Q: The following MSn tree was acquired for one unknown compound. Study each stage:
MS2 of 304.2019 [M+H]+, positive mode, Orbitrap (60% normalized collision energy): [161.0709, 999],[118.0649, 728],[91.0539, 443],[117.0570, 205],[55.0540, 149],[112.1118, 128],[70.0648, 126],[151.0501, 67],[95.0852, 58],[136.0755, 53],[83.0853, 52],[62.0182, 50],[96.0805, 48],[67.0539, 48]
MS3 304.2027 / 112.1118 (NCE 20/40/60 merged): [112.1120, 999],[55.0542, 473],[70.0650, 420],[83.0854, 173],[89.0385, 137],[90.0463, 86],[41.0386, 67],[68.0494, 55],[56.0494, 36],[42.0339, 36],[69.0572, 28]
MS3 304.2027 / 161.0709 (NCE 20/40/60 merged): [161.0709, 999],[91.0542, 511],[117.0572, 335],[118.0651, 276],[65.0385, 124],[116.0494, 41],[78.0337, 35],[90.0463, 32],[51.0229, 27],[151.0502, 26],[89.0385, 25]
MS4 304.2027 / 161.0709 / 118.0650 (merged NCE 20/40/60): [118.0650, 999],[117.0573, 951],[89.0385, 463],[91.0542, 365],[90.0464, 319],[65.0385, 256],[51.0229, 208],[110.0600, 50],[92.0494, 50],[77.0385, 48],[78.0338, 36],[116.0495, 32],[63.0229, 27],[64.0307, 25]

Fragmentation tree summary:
C17H26N3O2+, minus C10H12N2O2 gives C7H14N+
C17H26N3O2+, minus C8H17NO gives C9H9N2O+, minus CHNO gives C8H8N+
Formula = C17H25N3O2
Smiles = COC1CCN(C(=O)Nc2cccc(C3CC3)n2)CC1(C)C
